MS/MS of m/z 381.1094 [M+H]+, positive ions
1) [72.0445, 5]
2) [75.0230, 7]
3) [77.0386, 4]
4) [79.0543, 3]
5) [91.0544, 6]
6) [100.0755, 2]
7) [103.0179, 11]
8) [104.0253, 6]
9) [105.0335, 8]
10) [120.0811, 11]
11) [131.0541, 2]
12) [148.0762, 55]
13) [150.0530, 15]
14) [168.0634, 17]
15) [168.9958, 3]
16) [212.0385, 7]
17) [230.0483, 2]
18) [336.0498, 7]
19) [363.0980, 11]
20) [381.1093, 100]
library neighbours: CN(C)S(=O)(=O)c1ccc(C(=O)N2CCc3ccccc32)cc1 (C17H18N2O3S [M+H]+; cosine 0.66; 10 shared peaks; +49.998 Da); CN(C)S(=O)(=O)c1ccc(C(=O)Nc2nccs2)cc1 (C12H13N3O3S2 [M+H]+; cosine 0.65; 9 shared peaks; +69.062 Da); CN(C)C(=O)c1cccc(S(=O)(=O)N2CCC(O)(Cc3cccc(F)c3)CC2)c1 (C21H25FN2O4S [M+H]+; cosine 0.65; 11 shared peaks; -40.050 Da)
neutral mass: 380.1018
formula: C15H19F3N2O4S
precursor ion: C15H20F3N2O4S+
fragments: 363.0980 C15H18F3N2O3S+, 168.0634 C6H9F3NO+, 150.0530 C6H7F3N+, 148.0762 C9H10NO+, 120.0811 C8H10N+
smiles: CN(C)C(=O)c1cccc(S(=O)(=O)N2CCC(O)(C(F)(F)F)CC2)c1
name: 3-{[4-hydroxy-4-(trifluoromethyl)piperidin-1-yl]sulfonyl}-N,N-dimethylbenzamide
instrument: Bruker timsTOF Pro 2
collision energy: 20/40/60 eV combined
ccs: 184.9
